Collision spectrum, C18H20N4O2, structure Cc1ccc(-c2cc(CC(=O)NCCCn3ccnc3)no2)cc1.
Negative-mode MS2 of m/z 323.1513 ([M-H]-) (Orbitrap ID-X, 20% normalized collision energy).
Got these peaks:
[67.0295 = 20 [C3H3N2-] / 172.0763 = 16 [C11H10NO-] / 214.0738 = 4 [C12H10N2O2-] / 215.0819 = 9 [C12H11N2O2-] / 255.1135 = 10 [C15H15N2O2-] / 323.1513 = 100 [C18H19N4O2-]]
